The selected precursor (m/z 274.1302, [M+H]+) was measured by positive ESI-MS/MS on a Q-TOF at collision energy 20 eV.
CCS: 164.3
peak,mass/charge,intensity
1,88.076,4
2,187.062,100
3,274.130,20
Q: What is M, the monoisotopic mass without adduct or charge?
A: 273.1226
Q: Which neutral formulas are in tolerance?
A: C13H15N5O2 (+1.3 ppm), C9H20FNO7 (+2.0 ppm), C10H16FN5O3 (-2.9 ppm); 18 CHNOPSFCl formulas within 10 ppm
Q: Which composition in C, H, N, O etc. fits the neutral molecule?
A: C13H15N5O2
Q: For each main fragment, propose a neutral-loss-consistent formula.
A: 187.062 C9H7N4O+; 88.076 C4H10NO+
Q: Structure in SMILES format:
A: n1cc(NC(=O)N2CCOCC2)ccc1-n1cccn1
